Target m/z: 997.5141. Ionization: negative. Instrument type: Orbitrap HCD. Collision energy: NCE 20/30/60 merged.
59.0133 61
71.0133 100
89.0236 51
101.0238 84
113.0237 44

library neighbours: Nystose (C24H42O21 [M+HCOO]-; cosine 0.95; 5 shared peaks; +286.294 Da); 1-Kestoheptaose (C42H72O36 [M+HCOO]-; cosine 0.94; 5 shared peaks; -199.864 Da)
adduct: [M+Cl]-
neutral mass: 962.5450
formula: C48H82O19
precursor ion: C48H82ClO19-
class: Lipids and lipid-like molecules / Steroids and steroid derivatives
groups: alcohol; glycoside; steroid-type tetracycle
smiles: CC(CCC(OC1OC(COC2OC(CO)C(O)C(O)C2O)C(O)C(O)C1OC1OC(CO)C(O)C(O)C1O)C(C)(C)O)C1CCC2(C)C3CC=C4C(CCC(O)C4(C)C)C3(C)C(O)CC12C
name: Mogroside III A1
